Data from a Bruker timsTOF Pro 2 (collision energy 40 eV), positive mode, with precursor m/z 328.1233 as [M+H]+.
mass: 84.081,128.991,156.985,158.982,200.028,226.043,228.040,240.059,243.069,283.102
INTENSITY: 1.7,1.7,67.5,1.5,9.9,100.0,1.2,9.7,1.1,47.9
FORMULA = C15H19ClFN3O2
SMILES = CC(C)(C(N)=O)N1CCN(C(=O)c2c(F)cccc2Cl)CC1
